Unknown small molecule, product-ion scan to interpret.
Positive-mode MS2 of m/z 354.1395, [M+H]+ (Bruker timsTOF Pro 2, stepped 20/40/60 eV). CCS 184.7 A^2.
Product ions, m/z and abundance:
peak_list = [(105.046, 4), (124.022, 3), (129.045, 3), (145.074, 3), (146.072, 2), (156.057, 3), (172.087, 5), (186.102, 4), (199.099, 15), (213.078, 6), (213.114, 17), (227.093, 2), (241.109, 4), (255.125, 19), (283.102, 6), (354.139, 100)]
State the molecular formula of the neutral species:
C18H19N5OS
What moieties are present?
aniline nitrogen, pyridine, morpholine, thiazole, pyrimidine
Which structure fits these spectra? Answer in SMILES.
Cc1csc(C2CN(c3cc(-c4ccncc4)nc(C)n3)CCO2)n1
